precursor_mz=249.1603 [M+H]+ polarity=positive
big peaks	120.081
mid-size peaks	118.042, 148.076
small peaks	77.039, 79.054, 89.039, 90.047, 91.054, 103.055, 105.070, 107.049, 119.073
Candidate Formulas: C7H20N8S (-0.6 ppm), C14H20N2O2 (+2.2 ppm), C12H25O3P (-4.5 ppm), C7H17FN8O (+8.4 ppm); 7 CHNOPSFCl formulas within 10 ppm
Formula: C14H20N2O2
Diagnostic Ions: 91.054 = benzyl/tropylium; 77.039 = phenyl
Rdbe: 6
Name: 4-[(N,2-dimethylpropanamido)methyl]-N-methylbenzamide
Smiles: CNC(=O)c1ccc(CN(C)C(=O)C(C)C)cc1
Instrument: Bruker timsTOF Pro 2
Collision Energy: 40 eV
Ccs: 164.4
